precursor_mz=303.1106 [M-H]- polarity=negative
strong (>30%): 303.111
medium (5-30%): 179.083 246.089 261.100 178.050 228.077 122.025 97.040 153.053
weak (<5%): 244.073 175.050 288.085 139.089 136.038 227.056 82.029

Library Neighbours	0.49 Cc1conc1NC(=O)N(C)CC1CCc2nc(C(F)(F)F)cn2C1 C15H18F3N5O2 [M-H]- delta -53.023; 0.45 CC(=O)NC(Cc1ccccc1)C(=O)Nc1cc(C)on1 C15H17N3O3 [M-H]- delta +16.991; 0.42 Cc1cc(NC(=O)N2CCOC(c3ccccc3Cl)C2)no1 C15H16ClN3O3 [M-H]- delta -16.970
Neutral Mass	304.1172
Candidate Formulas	C14H16N4O4 (+2.4 ppm), C11H20ClF3N2O2 (+4.4 ppm), C10H22ClFN2O5 (-7.4 ppm); 41 CHNOPSFCl formulas within 10 ppm
Formula	C14H16N4O4
Smiles	Cc1cc(NC(=O)N(C)C(C)c2cccc([N+](=O)[O-])c2)no1
Instrument	Bruker timsTOF Pro 2
Collision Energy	20 eV
Ccs	177.1
